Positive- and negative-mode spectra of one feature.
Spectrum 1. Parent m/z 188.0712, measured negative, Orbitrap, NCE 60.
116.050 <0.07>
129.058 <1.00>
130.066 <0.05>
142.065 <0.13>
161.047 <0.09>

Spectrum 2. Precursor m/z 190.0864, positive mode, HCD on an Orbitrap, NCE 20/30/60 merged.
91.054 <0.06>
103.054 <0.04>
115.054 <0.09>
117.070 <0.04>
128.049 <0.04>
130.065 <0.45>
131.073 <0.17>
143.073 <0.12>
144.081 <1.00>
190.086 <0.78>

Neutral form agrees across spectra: 189.0785 from 188.0712 as [M-H]-; 189.0791 from 190.0864 as [M+H]+.
So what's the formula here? C11H11NO2. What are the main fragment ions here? from the [M-H]- precursor, 142.065 C10H8N-, 130.066 C9H8N-, 129.058 C9H7N-, 116.050 C8H6N-. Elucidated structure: Cc1cc2ccccc2n1CC(=O)O.
